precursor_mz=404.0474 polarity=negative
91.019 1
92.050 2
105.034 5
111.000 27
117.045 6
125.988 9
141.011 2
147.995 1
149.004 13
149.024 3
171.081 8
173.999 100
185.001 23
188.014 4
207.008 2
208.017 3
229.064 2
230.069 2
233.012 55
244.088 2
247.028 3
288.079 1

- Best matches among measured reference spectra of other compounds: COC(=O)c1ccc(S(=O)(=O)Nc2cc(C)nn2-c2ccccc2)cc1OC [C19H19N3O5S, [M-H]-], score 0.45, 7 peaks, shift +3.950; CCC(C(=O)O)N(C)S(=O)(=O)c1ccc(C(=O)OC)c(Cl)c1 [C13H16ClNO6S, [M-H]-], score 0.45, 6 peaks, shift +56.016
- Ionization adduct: [M-H]-
- Which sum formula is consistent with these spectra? C18H16ClN3O4S
- Formula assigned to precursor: C18H15ClN3O4S-
- Proposed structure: COC(=O)c1ccc(S(=O)(=O)Nc2cc(C)nn2-c2ccccc2)cc1Cl
- Instrument: Bruker timsTOF Pro 2
- Collision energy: 60 eV
- Collision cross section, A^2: 192.9
